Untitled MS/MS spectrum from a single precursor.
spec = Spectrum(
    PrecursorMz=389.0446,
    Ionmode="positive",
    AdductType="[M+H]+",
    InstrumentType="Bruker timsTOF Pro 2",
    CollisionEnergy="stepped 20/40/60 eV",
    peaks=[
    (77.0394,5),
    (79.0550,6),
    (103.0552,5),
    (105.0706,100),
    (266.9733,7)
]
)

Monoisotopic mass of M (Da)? 388.0381. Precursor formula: C19H15Cl2N2O3+. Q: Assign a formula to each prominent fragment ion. 266.9733 C11H5Cl2N2O2+, 105.0706 C8H9+, 103.0552 C8H7+, 79.0550 C6H7+, 77.0394 C6H5+. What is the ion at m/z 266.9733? C11H5Cl2N2O2+. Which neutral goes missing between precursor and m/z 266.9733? C8H10O. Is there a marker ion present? 77.0394 = phenyl. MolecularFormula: C19H14Cl2N2O3. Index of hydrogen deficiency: 13. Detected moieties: ester, benzene ring, aryl chloride. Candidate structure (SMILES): Cc1cccc(COC(=O)c2ccccc2-n2ncc(Cl)c(Cl)c2=O)c1. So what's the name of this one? (3-methylphenyl)methyl 2-(4,5-dichloro-6-oxo-1,6-dihydropyridazin-1-yl)benzoate.
